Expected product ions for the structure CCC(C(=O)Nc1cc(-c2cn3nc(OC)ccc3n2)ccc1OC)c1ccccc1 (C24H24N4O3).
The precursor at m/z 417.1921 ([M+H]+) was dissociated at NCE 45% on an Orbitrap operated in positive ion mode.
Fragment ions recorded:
417.1926;2 C24H25N4O3+,
283.0833;5 C14H11N4O3+,
271.1191;91 C14H15N4O2+,
271.0846;2,
256.0954;26,
119.0850;27 C9H11+,
91.0538;100 C7H7+
